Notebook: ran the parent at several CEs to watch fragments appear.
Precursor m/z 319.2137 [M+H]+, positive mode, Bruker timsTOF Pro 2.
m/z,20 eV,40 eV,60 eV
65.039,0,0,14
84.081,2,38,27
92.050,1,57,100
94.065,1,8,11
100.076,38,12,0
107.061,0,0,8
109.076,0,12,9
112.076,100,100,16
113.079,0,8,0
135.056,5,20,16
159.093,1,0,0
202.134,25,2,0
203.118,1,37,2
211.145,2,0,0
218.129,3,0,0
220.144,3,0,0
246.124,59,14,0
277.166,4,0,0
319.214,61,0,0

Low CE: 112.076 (C6H10NO+) most intense. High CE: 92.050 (C6H6N+) most intense.
fragments	246.124 C13H16N3O2+; 203.118 C12H15N2O+; 202.134 C12H16N3+; 135.056 C7H7N2O+; 112.076 C6H10NO+; 109.076 C6H9N2+; 100.076 C5H10NO+; 94.065 C6H8N+
formula	C17H26N4O2
smiles	CC(C)N(C)C(=O)N1CCC(C(=O)NCc2cccnc2)CC1
name	N1-methyl-N1-(propan-2-yl)-N4-[(pyridin-3-yl)methyl]piperidine-1,4-dicarboxamide
